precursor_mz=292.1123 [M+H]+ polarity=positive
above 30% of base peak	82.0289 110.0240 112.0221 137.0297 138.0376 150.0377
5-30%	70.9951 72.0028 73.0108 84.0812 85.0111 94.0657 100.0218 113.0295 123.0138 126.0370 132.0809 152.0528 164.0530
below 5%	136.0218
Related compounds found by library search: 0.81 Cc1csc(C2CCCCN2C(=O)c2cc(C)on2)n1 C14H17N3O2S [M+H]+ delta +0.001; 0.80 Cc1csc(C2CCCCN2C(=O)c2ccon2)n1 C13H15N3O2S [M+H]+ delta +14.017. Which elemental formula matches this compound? C14H17N3O2S. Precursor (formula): C14H18N3O2S+. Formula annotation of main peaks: 150.0377 C8H8NS+; 137.0297 C7H7NS+; 112.0221 C5H6NS+; 110.0240 C5H4NO2+; 82.0289 C4H4NO+. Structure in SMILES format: Cc1cc(C(=O)N2CCCCC2c2nc(C)cs2)on1. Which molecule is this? 1-(3-methyl-1,2-oxazole-5-carbonyl)-2-(4-methyl-1,3-thiazol-2-yl)piperidine. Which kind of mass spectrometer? Bruker timsTOF Pro 2. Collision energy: 60 eV. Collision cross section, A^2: 165.2.
